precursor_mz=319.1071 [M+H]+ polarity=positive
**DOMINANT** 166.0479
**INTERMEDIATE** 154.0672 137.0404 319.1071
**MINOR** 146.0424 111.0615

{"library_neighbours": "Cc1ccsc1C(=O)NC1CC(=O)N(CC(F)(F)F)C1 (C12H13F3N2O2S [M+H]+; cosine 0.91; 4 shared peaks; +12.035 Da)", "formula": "C14H14F4N2O2", "fragments": "166.0479 C6H7F3NO+", "groups": "amide, lactam, benzene ring, trifluoromethyl, aryl fluoride", "smiles": "Cc1ccc(F)cc1C(=O)NC1CC(=O)N(CC(F)(F)F)C1", "instrument": "Bruker timsTOF Pro 2", "collision_energy": "20 eV", "ccs": "169.3"}
